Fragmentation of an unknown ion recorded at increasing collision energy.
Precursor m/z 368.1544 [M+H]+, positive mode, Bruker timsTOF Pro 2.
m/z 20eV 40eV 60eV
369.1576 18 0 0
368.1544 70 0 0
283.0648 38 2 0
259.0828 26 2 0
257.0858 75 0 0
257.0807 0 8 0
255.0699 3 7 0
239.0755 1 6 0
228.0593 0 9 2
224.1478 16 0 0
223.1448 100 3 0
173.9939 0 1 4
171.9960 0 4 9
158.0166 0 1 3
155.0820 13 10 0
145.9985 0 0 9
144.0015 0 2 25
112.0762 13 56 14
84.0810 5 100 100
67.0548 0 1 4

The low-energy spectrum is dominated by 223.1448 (C12H19N2O2+), the high-energy spectrum by 84.0810 (C5H10N+).
FRAGMENTS	283.0648 C13H13ClFN2O2+, 257.0858 C12H15ClFN2O+, 223.1448 C12H19N2O2+, 155.0820 C7H11N2O2+, 144.0015 C6H4ClFN+, 112.0762 C6H10NO+, 84.0810 C5H10N+
FORMULA	C18H23ClFN3O2
SMILES	O=C(Nc1ccc(F)c(Cl)c1)C1CCCN(C(=O)NC2CCCC2)C1
